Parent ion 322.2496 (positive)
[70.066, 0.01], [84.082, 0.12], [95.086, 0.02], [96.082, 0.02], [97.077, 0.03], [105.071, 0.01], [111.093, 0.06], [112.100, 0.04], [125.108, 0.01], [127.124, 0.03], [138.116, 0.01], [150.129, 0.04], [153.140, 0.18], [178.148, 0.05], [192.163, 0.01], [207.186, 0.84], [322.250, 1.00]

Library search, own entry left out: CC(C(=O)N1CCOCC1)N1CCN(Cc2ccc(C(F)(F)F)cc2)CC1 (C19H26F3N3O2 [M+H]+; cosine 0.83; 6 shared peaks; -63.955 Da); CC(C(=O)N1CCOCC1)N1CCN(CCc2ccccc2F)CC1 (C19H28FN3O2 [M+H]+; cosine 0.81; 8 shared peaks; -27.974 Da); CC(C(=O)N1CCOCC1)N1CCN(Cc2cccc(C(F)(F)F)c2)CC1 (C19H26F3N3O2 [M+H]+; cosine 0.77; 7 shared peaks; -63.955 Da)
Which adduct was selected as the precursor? [M+H]+
Neutral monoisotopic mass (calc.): 321.2416
Formula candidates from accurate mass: C15H32FN3O3 (-1.4 ppm), C18H31N3O2 (+2.2 ppm), C13H29F2N7 (-9.1 ppm); 10 CHNOPSFCl formulas within 10 ppm
Chemical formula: C18H31N3O2
Best-matching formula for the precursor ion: C18H32N3O2+
Major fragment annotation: 207.186 C13H23N2+, 178.148 C11H18N2+, 153.140 C9H17N2+, 150.129 C10H16N+, 112.100 C6H12N2+, 111.093 C6H11N2+, 97.077 C5H9N2+, 84.082 C5H10N+
Ring/double-bond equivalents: 5
Annotated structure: C1CN(C(=O)C(C)N2CCN(CC3CC=CCC3)CC2)CCO1
Instrument: Bruker timsTOF Pro 2
Which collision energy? 20/40/60 eV combined
CCS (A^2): 179.1
